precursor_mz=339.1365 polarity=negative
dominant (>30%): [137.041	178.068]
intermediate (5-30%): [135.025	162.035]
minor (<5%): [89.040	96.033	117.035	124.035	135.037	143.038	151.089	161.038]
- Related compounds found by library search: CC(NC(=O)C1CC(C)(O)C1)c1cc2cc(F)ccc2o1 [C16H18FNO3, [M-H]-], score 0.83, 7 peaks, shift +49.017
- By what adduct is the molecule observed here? [M+HCOO]-
- Suggest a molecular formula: C15H19FN2O3
- Give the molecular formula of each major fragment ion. 178.068 C10H9FNO-, 137.041 C8H6FO-, 135.025 C8H4FO-
- Enter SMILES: CCC(CO)NC(=O)NC(C)c1cc2cccc(F)c2o1
- Which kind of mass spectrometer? Bruker timsTOF Pro 2
- Energy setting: 60 eV
- Collision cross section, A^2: 183.0
